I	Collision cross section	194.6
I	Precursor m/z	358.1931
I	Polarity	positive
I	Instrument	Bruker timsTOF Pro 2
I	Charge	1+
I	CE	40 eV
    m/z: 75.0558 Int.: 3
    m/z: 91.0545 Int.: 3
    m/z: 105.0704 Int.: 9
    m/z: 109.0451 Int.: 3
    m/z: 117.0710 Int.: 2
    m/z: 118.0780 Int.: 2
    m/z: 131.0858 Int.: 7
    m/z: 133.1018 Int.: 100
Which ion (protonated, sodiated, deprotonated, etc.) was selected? [M+H]+
Which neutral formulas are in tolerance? C12H26ClF2N7O (+0.8 ppm), C20H24FN3O2 (+1.6 ppm), C10H22F3N9O2 (+2.7 ppm), C15H27N5O3S (+6.6 ppm); 48 CHNOPSFCl formulas within 10 ppm
What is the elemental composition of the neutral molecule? C20H24FN3O2
Which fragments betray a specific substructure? 109.0451 = fluorobenzyl; 91.0545 = benzyl/tropylium
Identified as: N-[1-(2,5-dimethylphenyl)ethyl]-2-({[(4-fluorophenyl)methyl]carbamoyl}amino)acetamide
Give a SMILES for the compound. Fc1ccc(CNC(=O)NCC(=O)NC(C)c2cc(C)ccc2C)cc1
